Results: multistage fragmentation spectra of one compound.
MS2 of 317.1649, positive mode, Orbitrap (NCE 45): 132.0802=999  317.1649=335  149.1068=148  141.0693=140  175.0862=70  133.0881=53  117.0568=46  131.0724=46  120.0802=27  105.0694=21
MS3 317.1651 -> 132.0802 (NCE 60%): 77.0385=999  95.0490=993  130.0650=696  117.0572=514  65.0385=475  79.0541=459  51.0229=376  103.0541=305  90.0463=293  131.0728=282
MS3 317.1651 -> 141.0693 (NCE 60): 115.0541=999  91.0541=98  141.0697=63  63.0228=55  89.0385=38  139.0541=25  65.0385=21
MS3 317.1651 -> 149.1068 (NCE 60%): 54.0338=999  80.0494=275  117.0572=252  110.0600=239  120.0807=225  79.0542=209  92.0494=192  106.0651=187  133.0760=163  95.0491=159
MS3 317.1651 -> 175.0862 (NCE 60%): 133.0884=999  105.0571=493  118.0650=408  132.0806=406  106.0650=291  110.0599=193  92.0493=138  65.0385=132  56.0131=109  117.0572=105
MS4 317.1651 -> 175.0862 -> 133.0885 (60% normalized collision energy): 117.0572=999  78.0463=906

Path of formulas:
C21H21N2O+ -(C12H11NO)-> C9H10N+
C21H21N2O+ -(C10H12N2O)-> C11H9+
C21H21N2O+ -(C12H8O)-> C9H13N2+
C21H21N2O+ -(C11H10)-> C10H11N2O+ -(CNO)-> C9H11N+
{"adduct": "[M+H]+", "formula": "C21H20N2O", "smiles": "O=C(Cc1cccc2ccccc12)NCc1ccc(C2CC2)nc1"}
